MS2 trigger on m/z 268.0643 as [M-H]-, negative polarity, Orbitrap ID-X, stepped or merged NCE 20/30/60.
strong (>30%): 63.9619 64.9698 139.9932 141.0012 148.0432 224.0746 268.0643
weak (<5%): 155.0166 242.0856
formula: C12H15NO4S
smiles: O=C(O)c1ccc(S(=O)(=O)N2CCCCC2)cc1
